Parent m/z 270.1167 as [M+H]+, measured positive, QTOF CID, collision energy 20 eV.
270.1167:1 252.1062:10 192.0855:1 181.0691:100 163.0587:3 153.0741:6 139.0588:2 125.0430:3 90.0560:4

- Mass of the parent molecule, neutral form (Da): 269.1086
- Molecular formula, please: C13H19NO3S
- Assign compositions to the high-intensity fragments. 252.1062 C13H18NO2S+, 181.0691 C10H13OS+, 153.0741 C9H13S+
- Losses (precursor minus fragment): H2O (water) to 252.1062
- Structure, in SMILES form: Cc1cc(CCCC(=O)NCCC(=O)O)c(C)s1
